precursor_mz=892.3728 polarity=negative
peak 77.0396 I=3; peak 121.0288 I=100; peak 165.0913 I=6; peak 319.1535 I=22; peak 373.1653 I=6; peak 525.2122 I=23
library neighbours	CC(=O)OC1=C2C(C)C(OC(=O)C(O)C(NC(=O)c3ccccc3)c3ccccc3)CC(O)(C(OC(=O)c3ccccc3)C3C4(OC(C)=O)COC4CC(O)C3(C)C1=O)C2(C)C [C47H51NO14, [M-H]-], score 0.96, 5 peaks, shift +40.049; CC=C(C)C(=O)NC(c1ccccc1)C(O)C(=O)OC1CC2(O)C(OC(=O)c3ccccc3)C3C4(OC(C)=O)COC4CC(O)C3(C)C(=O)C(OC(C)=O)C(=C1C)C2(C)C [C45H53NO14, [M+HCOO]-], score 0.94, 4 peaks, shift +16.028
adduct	[M+HCOO]-
neutral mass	847.3779
formula	C46H57NO14
precursor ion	C47H58NO16-
class	Lipids and lipid-like molecules / Prenol lipids
smiles	CCCCCC(=O)NC(c1ccccc1)C(O)C(=O)OC1CC2(O)C(OC(=O)c3ccccc3)C3C4(OC(C)=O)COC4CC(O)C3(C)C(=O)C(OC(C)=O)C(=C1C)C2(C)C
name	Taxol C
reported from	Taxus cuspidata, Taxus baccata and 2 more
instrument	Orbitrap ID-X, MSn scans merged into one pseudo-MS2
collision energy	merged NCE 15/20/40/60
